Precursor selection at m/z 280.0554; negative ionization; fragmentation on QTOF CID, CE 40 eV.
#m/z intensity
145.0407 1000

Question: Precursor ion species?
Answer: [M-H]-
Question: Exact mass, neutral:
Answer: 281.0623
Question: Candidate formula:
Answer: C15H11N3OS
Question: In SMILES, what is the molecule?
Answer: O=C(Nc1nc(-c2ccccc2)ns1)c1ccccc1
